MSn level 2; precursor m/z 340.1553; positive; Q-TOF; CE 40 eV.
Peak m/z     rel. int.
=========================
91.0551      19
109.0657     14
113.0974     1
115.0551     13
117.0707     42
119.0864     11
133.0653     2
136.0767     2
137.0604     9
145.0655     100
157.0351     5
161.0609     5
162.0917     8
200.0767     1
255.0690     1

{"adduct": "[M+H]+", "formula": "C20H21NO4", "smiles": "COc1cccc(C(CC(=O)O)NC(=O)c2cccc3c2CCC3)c1"}
